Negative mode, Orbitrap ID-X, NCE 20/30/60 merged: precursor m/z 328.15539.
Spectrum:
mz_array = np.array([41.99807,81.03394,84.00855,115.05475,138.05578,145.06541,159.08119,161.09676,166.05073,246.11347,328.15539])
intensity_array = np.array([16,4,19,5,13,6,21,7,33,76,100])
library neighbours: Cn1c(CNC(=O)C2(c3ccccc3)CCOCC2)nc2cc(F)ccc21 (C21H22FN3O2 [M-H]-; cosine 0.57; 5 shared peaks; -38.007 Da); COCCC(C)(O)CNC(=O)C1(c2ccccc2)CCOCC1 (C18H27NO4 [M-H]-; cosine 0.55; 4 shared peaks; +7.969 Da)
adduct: [M-H]-
candidate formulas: C19H23NO4 (-0.1 ppm), C10H25FN5O4P (-0.5 ppm), C9H21F2N7O4 (+1.1 ppm); 18 CHNOPSFCl formulas within 5 ppm
formula: C19H23NO4
fragments: 246.11347 C14H16NO3-; 166.05073 C8H8NO3-; 159.08119 C11H11O-
diagnostic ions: 41.99807 = cyanate
smiles: Cc1ccc(C(O)CNC(=O)C2(c3ccccc3)CCOCC2)o1
